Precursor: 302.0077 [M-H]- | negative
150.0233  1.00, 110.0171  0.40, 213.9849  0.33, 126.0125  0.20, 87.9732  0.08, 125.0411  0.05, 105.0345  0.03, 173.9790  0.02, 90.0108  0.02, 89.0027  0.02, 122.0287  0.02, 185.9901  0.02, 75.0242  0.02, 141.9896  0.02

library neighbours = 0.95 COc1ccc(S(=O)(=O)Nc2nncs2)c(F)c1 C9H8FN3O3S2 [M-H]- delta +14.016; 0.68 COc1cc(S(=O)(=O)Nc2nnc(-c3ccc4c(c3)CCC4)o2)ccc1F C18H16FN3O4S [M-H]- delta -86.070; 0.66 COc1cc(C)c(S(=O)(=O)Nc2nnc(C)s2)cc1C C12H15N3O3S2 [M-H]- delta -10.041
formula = C10H10FN3O3S2
fragments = 125.0411 C7H6FO-
smiles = COc1ccc(S(=O)(=O)Nc2nnc(C)s2)cc1F
instrument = Bruker timsTOF Pro 2
collision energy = 60 eV
ccs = 163.2
